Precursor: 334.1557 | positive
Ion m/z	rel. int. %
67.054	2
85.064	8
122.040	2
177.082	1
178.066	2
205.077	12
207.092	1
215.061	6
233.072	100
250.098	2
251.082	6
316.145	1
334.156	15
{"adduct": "[M+H]+", "candidate_formulas": "C17H20FN3O3 (-1.3 ppm), C17H23ClF3N (+3.9 ppm), C12H23F4N3OS (-4.1 ppm), C10H25F2N5OS2 (+4.7 ppm); 25 CHNOPSFCl formulas within 5 ppm", "formula": "C17H20FN3O3", "precursor_ion": "C17H21FN3O3+", "rdbe": "9", "smiles": "CCOc1cn(-c2ccc(F)cc2)nc1C(=O)NCC1CCCO1", "instrument": "Orbitrap ID-X", "collision_energy": "NCE 30%"}
